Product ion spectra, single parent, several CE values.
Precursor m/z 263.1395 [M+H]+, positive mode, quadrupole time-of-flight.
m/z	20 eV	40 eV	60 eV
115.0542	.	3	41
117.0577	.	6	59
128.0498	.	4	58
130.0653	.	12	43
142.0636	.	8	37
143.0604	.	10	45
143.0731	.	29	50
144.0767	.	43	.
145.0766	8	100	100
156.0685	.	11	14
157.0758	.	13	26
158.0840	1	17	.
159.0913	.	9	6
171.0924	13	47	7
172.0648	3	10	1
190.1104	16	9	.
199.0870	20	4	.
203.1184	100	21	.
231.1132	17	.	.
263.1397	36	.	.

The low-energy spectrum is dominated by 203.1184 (C12H15N2O+), the high-energy spectrum by 145.0766 (C9H9N2+).
{"fragments": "231.1132 C13H15N2O2+, 203.1184 C12H15N2O+, 199.0870 C12H11N2O+, 190.1104 C11H14N2O+, 172.0648 C10H8N2O+, 171.0924 C11H11N2+, 158.0840 C10H10N2+, 157.0758 C10H9N2+", "formula": "C14H18N2O3", "smiles": "COCCn1ccc2cc(NC(=O)COC)ccc21", "name": "2-methoxy-N-[1-(2-methoxyethyl)-1H-indol-5-yl]acetamide"}
